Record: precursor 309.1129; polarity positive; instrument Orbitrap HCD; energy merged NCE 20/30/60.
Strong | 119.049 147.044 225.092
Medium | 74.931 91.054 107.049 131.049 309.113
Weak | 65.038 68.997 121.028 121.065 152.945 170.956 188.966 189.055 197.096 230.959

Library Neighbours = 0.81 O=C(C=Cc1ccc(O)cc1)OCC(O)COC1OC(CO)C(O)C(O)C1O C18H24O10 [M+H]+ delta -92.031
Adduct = [M+H]+
Candidate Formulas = C16H17FO5 (-1.2 ppm), C8H19ClF2N4O4 (-2.2 ppm), C19H16O4 (+2.5 ppm); 25 CHNOPSFCl formulas within 5 ppm
Formula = C19H16O4
Class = Linear diarylheptanoids
Np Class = Shikimates and Phenylpropanoids / Diarylheptanoids / Linear diarylheptanoids
Smiles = O=C(C=Cc1ccc(O)cc1)CC(=O)C=Cc1ccc(O)cc1
Name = Bisdemethoxycurcumin
Main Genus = Curcuma
